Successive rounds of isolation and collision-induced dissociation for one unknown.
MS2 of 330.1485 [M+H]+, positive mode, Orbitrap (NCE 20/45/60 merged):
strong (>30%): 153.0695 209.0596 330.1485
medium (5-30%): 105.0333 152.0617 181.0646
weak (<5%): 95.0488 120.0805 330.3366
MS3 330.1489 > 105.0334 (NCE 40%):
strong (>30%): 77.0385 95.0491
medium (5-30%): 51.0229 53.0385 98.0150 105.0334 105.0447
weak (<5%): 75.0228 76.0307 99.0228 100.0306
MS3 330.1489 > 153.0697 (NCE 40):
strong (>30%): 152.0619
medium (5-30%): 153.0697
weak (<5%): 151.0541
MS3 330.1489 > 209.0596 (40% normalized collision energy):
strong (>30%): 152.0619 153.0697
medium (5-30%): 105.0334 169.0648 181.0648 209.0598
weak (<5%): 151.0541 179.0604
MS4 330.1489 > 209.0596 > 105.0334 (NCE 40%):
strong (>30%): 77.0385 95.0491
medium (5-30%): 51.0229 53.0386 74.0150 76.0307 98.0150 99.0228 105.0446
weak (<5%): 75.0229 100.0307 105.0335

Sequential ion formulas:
C22H20NO2+ -(C15H15NO)-> C7H5O+
C22H20NO2+ -(C10H11NO2)-> C12H9+
C22H20NO2+ -(C8H11N)-> C14H9O2+ -(C7H4O)-> C7H5O+
{"formula": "C22H19NO2", "smiles": "CCc1ccccc1NC(=O)c1ccc(C(=O)c2ccccc2)cc1"}
